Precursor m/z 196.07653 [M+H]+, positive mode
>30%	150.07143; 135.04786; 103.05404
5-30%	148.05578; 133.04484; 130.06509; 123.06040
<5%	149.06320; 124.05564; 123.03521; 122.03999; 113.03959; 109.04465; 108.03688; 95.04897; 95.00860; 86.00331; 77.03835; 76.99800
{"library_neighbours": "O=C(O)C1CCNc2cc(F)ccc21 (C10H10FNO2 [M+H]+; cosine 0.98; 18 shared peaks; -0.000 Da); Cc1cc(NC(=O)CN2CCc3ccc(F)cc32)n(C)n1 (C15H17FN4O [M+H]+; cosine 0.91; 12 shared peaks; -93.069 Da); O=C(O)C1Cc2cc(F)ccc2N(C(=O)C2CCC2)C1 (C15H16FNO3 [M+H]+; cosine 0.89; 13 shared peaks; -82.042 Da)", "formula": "C10H10FNO2", "precursor_ion": "C10H11FNO2+", "fragments": "150.07143 C9H9FN+; 148.05578 C9H7FN+; 135.04786 C8H6FN+; 133.04484 C9H6F+; 130.06509 C9H8N+; 123.06040 C8H8F+; 109.04465 C7H6F+; 103.05404 C8H7+", "smiles": "C1(C(=O)O)CNc2ccc(F)cc2C1", "name": "6-fluoro-1,2,3,4-tetrahydroquinoline-3-carboxylic acid", "instrument": "Orbitrap ID-X", "collision_energy": "NCE 60%"}
